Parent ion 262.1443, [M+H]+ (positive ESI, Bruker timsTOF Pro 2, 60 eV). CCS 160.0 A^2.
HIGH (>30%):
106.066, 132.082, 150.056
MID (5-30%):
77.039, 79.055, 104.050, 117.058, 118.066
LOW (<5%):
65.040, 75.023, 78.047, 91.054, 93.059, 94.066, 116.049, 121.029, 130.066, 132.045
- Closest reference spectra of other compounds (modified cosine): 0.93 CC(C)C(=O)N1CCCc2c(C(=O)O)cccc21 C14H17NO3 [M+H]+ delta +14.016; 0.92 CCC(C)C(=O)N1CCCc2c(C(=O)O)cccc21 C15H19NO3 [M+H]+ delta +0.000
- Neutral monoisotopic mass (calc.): 261.1365
- Formula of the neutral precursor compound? C15H19NO3
- What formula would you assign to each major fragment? 150.056 C8H8NO2+; 132.082 C9H10N+; 106.066 C7H8N+
- Which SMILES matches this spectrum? CC(C)CC(=O)N1CCCc2c(C(=O)O)cccc21
